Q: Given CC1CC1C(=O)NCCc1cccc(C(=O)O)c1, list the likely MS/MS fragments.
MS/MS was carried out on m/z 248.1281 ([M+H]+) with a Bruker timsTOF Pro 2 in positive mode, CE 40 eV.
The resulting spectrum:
**S (>30%)** 103.055 [C8H7+] 105.070 [C8H9+] 131.050 [C9H7O+]
**M (5-30%)** 77.039 [C6H5+] 83.050 [C5H7O+] 91.055 [C7H7+] 118.066 [C8H8N+]
**W (<5%)** 79.055 [C6H7+] 115.056 [C9H7+] 117.072 [C9H9+] 121.065 [C8H9O+] 129.072 132.058 [C9H8O+] 133.065 [C9H9O+] 149.060 [C9H9O2+] 152.062 160.078 [C10H10NO+]
Ion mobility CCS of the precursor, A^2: 221.9
